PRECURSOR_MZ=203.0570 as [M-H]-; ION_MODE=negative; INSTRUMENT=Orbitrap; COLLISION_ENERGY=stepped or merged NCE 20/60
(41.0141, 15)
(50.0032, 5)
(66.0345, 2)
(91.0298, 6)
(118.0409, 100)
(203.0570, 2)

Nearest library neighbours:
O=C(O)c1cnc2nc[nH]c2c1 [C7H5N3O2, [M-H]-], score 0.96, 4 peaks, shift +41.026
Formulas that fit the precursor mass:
C9H16OS2 (+0.1 ppm), C6H12ClF3N2 (+0.8 ppm), C9H8N4O2 (-2.2 ppm), C8H12O6 (+4.4 ppm)
From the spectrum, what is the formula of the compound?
C9H8N4O2
rdbe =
8
Which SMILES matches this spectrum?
Cc1nn(-c2cccnc2)nc1C(=O)O
